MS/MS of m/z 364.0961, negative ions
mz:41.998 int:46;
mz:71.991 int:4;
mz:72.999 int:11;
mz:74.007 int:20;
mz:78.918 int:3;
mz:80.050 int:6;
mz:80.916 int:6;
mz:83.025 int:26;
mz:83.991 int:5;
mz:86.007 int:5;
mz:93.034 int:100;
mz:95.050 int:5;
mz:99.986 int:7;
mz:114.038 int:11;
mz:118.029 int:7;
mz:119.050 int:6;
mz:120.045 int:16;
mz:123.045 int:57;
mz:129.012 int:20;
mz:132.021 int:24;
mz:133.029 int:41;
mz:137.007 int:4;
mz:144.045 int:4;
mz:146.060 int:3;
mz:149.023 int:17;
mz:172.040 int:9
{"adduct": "[M-H]-", "neutral_mass": "365.1045", "formula": "C16H19N3O5S", "precursor_ion": "C16H18N3O5S-", "rdbe": "9", "class": "Organoheterocyclic compounds > Lactams > Beta lactams", "np_class": "Amino acids and Peptides; β-lactams; Penicillins", "smiles": "CC1(C)SC2C(NC(=O)C(N)c3ccc(O)cc3)C(=O)N2C1C(=O)O", "name": "amoxicillin", "reported_from": "Podophyllum peltatum, Arundo donax", "instrument": "Orbitrap ID-X", "collision_energy": "NCE 60%"}
